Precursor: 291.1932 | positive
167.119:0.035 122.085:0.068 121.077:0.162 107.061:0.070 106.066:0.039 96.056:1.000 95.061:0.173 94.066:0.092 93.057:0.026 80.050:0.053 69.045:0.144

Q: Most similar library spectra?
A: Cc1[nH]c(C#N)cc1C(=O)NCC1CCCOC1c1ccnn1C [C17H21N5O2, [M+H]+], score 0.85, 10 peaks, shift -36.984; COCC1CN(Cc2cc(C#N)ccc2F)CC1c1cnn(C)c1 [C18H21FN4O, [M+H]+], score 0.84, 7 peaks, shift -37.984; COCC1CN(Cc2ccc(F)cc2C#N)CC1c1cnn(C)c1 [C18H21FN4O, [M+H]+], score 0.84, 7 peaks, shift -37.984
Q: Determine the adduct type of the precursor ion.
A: [M+H]+
Q: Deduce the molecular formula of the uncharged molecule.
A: C14H22N6O
Q: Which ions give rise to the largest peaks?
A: 121.077 C7H9N2+; 96.056 C4H6N3+; 95.061 C5H7N2+; 94.066 C6H8N+; 69.045 C3H5N2+
Q: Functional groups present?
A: secondary amine, pyrazole
Q: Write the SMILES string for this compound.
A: Cn1nccc1C1OCCCC1CNCc1cnn(C)n1
Q: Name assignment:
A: {[(2R,3S)-2-(1-methyl-1H-pyrazol-5-yl)oxan-3-yl]methyl}[(2-methyl-2H-1,2,3-triazol-4-yl)methyl]amine
Q: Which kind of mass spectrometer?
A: Bruker timsTOF Pro 2
Q: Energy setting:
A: 60 eV
Q: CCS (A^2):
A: 166.7
